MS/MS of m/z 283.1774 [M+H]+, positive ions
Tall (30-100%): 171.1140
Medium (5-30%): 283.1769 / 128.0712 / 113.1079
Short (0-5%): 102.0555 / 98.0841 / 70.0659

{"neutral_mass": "282.1692", "formula": "C13H22N4O3", "smiles": "C(C)(C(=O)N(C)CCC#N)N1CCN(C(=O)CO)CC1", "name": "N-(2-cyanoethyl)-2-[4-(2-hydroxyacetyl)piperazin-1-yl]-N-methylpropanamide", "instrument": "Bruker timsTOF Pro 2", "collision_energy": "20/40/60 eV combined", "ccs": "166.1"}
